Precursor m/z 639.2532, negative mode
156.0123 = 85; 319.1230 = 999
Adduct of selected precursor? [2M-H]-
Based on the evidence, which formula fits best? C15H20N4O2S
Major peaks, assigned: 156.0123 C6H6NO2S-
Give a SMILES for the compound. n1nc(C(C)C)n2c1CCC(NS(=O)(=O)c1ccccc1)C2
Proposed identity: N-[3-(propan-2-yl)-5H,6H,7H,8H-[1,2,4]triazolo[4,3-a]pyridin-6-yl]benzenesulfonamide
Which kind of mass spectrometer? Bruker timsTOF Pro 2
Collision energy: 20/40/60 eV combined
Collision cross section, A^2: 242.9
